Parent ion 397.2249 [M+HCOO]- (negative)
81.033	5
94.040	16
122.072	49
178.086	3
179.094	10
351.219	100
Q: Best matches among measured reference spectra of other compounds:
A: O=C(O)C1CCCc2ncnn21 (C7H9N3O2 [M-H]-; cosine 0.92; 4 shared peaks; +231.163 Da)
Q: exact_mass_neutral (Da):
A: 352.2263
Q: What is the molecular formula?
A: C21H28N4O
Q: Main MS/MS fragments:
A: 351.219 C21H27N4O-, 179.094 C8H11N4O-, 122.072 C6H8N3-, 94.040 C4H4N3-, 81.033 C5H5O-
Q: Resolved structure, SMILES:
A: Cc1ccc(C2(CNC(=O)C3CCc4nncn4C3)CCCC2)c(C)c1
Q: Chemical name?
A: N-{[1-(2,4-dimethylphenyl)cyclopentyl]methyl}-5H,6H,7H,8H-[1,2,4]triazolo[4,3-a]pyridine-6-carboxamide
Q: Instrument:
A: Bruker timsTOF Pro 2
Q: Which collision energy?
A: 40 eV
Q: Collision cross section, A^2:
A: 209.7
